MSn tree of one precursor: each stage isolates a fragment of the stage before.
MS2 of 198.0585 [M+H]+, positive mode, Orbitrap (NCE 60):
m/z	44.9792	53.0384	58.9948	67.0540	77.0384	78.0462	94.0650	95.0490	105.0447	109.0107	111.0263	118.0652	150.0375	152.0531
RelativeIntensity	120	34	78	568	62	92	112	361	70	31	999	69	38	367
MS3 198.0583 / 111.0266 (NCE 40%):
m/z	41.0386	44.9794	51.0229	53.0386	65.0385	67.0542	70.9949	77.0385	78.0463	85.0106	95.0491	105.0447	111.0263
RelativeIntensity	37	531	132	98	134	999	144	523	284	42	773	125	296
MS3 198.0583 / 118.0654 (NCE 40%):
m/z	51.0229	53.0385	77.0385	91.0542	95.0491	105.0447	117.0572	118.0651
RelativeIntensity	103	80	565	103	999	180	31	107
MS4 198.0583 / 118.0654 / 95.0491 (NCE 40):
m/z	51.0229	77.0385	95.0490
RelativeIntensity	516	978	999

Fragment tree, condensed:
C9H12NO2S+, minus C3H5NO2 gives C6H7S+
formula	C9H11NO2S
smiles	Cc1nc2c(s1)CCCC2C(=O)O
